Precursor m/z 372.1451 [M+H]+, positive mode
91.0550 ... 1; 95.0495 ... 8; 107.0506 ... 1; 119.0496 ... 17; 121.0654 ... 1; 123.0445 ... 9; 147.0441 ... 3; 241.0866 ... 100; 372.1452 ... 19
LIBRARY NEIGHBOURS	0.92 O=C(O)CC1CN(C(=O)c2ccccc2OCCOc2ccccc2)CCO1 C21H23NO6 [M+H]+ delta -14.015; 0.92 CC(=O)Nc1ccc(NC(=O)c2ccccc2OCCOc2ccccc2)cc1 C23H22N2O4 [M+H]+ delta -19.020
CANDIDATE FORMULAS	C20H21NO6 (+2.5 ppm), C10H19F6N5O3 (-3.7 ppm), C15H21F4NO5 (+6.0 ppm); 80 CHNOPSFCl formulas within 10 ppm
FORMULA	C20H21NO6
FRAGMENTS	241.0866 C15H13O3+; 123.0445 C7H7O2+; 119.0496 C8H7O+
NAME	4-[2-(2-phenoxyethoxy)benzoyl]morpholine-2-carboxylic acid
SMILES	O=C(O)C1CN(C(=O)c2ccccc2OCCOc2ccccc2)CCO1
INSTRUMENT	Bruker timsTOF Pro 2
COLLISION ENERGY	20 eV
CCS	184.5
